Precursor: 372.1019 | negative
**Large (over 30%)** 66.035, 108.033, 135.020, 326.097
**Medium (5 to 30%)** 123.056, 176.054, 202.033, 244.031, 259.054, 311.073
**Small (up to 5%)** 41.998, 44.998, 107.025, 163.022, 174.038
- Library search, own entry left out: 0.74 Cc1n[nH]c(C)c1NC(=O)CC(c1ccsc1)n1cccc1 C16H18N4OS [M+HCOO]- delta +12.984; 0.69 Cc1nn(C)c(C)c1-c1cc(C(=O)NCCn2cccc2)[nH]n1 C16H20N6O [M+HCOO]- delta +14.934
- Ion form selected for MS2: [M+HCOO]-
- Candidate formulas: C16H19ClFNO3 (-0.2 ppm), C14H21ClF3NS (+0.5 ppm), C9H21N5O4S2 (+0.6 ppm), C17H17N3O2S (-1.4 ppm), C11H16F3N3O5 (-1.6 ppm); 29 CHNOPSFCl formulas within 5 ppm
- What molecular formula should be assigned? C17H17N3O2S
- Output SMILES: COc1ccc(NC(=O)CC(c2ccsc2)n2cccc2)cn1
- Instrument: Orbitrap ID-X, MSn scans merged into one pseudo-MS2
- CE: NCE 15/20/40/60 merged
